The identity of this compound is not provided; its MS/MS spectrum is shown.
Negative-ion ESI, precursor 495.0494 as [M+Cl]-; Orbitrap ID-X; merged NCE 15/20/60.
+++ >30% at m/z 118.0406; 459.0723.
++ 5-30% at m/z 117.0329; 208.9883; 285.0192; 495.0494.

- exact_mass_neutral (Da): 460.0817
- Identify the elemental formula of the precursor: C21H15ClF3N4O3S-
- Give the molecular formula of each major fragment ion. 459.0723 C21H14F3N4O3S-, 118.0406 C6H4N3-, 117.0329 C6H3N3-
- m/z 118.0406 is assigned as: C6H4N3-
- Name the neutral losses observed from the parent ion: ClH (hydrogen chloride) to 459.0723
- Best-fit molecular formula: C21H15F3N4O3S
- What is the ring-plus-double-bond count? 15
- State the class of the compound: Benzene and substituted derivatives / Trifluoromethylbenzenes
- Does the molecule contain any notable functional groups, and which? amide; sulfone; benzene ring; pyridine; pyrazole; trifluoromethyl
- Structure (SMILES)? c1n[nH]c2ncc(C(=O)NCc3ccc(S(=O)(=O)c4cccc(C(F)(F)F)c4)cc3)cc12
